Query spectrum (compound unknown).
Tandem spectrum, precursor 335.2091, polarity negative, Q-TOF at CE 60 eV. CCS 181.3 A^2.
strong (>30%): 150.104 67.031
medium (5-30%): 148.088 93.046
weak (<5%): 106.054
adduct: [M-H]-
formula: C17H28N4O3
smiles: COCC1(CNC(=O)N2CCCCC2c2cc[nH]n2)CCOCC1
